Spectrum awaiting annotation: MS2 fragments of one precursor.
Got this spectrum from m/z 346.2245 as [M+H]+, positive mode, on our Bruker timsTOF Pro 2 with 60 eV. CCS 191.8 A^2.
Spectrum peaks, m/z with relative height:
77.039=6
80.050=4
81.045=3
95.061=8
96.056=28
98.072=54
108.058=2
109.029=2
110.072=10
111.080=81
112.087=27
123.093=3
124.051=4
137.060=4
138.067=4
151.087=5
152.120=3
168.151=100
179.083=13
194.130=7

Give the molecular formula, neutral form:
C18H27N5O2
Enter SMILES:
CCc1n[nH]c(=O)c(C(=O)Nc2cc(CC(C)(C)C)nn2C)c1CC
